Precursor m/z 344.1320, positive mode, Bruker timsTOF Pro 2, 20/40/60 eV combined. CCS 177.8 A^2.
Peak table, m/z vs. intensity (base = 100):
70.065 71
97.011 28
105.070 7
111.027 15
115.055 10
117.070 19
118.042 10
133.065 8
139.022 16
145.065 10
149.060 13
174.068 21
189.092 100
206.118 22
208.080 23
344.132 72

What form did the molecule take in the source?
[M+H]+
Computed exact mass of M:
343.1242
Parent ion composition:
C19H22NO3S+
Determine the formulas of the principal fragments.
208.080 C11H14NOS+, 206.118 C12H16NO2+, 189.092 C12H13O2+, 97.011 C5H5S+, 70.065 C4H8N+
Formula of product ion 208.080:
C11H14NOS+
Neutral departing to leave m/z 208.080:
C8H8O2
Write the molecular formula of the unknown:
C19H21NO3S
Name:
1-[2-(2,3-dihydro-1,4-benzodioxin-5-yl)pyrrolidin-1-yl]-3-(thiophen-3-yl)propan-1-one
Enter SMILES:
O=C(CCc1ccsc1)N1CCCC1c1cccc2c1OCCO2
